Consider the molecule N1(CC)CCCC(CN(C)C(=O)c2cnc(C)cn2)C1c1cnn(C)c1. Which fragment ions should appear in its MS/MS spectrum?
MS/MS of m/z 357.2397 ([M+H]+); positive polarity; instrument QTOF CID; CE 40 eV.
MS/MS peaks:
93.045 40 [C5H5N2+]
95.061 71 [C5H7N2+]
108.081 10 [C7H10N+]
121.040 44 [C6H5N2O+]
124.113 19 [C8H14N+]
135.092 100 [C8H11N2+]
149.108 14 [C9H13N2+]
161.108 16 [C10H13N2+]
164.083 25 [C8H10N3O+]
192.150 11 [C11H18N3+]
206.166 23 [C12H20N3+]
284.188 36 [C16H22N5+]
